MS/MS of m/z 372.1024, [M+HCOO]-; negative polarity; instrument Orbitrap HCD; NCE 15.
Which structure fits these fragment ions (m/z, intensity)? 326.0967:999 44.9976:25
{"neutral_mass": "327.1041", "candidate_formulas": "C17H17N3O2S (+0.2 ppm), C12H12F3N7O (-4.1 ppm), C14H15F6NO (-4.8 ppm); 29 CHNOPSFCl formulas within 5 ppm", "formula": "C17H17N3O2S", "smiles": "CC(=O)Nc1ccc(C2=NN(C(C)=O)C(c3cccs3)C2)cc1"}
